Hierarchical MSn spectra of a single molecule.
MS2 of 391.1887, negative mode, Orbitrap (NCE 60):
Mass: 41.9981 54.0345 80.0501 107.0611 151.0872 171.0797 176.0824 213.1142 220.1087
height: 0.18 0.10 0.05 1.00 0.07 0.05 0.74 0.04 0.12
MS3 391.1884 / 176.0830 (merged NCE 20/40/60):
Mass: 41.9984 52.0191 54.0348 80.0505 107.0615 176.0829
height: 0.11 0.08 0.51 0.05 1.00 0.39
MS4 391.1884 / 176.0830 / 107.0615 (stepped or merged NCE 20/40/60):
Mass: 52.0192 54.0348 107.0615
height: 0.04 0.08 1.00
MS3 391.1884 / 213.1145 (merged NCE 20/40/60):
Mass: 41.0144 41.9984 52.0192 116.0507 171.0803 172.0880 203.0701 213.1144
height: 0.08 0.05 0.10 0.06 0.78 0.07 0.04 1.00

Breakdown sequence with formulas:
C21H23N6O2-, minus C12H13N3O gives C9H10N3O-, minus C3H3NO gives C6H7N2-
C21H23N6O2-, minus C9H10N2O2 gives C12H13N4-
How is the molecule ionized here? [M-H]-
State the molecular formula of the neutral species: C21H24N6O2
Any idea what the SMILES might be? CC1Cc2c(C(=O)N3CCn4c(Cc5ccccc5)nnc4C3)n[nH]c2C(C)O1
